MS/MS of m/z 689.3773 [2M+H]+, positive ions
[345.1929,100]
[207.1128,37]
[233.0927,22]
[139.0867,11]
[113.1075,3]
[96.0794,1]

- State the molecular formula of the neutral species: C18H24N4O3
- Write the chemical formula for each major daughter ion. 345.1929 C18H25N4O3+, 233.0927 C12H13N2O3+, 207.1128 C11H15N2O2+, 139.0867 C7H11N2O+
- Predicted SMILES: COC(=O)c1ccc(CNC(=O)NCC23CC(CN2)C3)nc1C1CC1
- Identify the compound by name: methyl 6-({[({2-azabicyclo[2.1.1]hexan-1-yl}methyl)carbamoyl]amino}methyl)-2-cyclopropylpyridine-3-carboxylate
- Instrument: Bruker timsTOF Pro 2
- Which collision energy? stepped 20/40/60 eV
- CCS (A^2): 257.8
